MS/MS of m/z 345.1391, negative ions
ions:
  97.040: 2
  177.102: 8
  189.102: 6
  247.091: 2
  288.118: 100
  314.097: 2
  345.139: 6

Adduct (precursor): [M-H]-. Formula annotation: C17H22N4O2S. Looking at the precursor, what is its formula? C17H21N4O2S-. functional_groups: amide, aniline nitrogen, benzene ring, thiazole. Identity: N-ethyl-3-methyl-4-[({2-[(methylcarbamoyl)methyl]-1,3-thiazol-4-yl}methyl)amino]benzamide. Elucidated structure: c1(C)cc(C(=O)NCC)ccc1NCc1csc(CC(=O)NC)n1. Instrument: Bruker timsTOF Pro 2. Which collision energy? 20 eV. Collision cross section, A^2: 195.6.
